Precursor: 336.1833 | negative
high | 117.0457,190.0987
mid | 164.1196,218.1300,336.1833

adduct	[M-H]-
candidate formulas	C19H23N5O (+0.9 ppm), C16H32FNOS2 (-1.1 ppm), C17H33Cl2NO (-9.9 ppm); 24 CHNOPSFCl formulas within 10 ppm
formula	C19H23N5O
fragments	190.0987 C10H12N3O-, 164.1196 C9H14N3-, 117.0457 C7H5N2-
rdbe	11
smiles	c1(NC(=O)C(C)n2cnc3ccccc32)cc(C2CCCCC2)[nH]n1
instrument	Bruker timsTOF Pro 2
collision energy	40 eV
ccs	194.4
